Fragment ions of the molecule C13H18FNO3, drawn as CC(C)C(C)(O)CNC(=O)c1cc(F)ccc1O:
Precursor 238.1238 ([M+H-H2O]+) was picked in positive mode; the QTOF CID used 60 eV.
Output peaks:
STRONG (30-100%):
83.0293 111.0242 139.0192
